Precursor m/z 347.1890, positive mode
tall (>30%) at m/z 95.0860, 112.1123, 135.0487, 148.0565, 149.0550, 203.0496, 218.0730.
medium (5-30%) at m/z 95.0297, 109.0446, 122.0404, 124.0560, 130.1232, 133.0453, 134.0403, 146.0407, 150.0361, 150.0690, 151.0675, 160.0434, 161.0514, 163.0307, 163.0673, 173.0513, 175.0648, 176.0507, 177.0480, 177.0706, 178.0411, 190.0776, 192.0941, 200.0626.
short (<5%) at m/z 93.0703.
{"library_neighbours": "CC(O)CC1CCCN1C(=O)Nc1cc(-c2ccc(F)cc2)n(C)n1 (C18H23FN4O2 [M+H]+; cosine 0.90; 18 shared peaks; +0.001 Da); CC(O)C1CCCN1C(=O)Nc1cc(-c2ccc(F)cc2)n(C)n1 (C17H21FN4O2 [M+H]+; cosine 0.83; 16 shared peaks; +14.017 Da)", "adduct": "[M+H]+", "neutral_mass": "346.1805", "formula": "C18H23FN4O2", "fragments": "218.0730 C11H9FN3O+, 112.1123 C7H14N+, 95.0860 C7H11+", "groups": "alcohol; urea; benzene ring; pyrrolidine; pyrazole; aryl fluoride", "smiles": "Cn1nc(NC(=O)N2CC(C)(C)CC2CO)cc1-c1ccc(F)cc1", "instrument": "Bruker timsTOF Pro 2", "collision_energy": "60 eV", "ccs": "185.7"}
